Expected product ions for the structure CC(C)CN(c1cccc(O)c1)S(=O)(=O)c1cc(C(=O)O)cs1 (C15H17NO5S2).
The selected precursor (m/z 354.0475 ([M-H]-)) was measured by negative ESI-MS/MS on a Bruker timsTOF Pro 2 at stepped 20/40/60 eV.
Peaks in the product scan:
STRONG, > 30 %: [310.058 [C14H16NO3S2-]	164.108 [C10H14NO-]	162.093 [C10H12NO-]]
MEDIUM, 5–30 %: [354.048 [C15H16NO5S2-]	246.096	228.070 [C10H14NO3S-]	146.958 [C4H3O2S2-]	82.997 [C4H3S-]]
CCS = 174.8
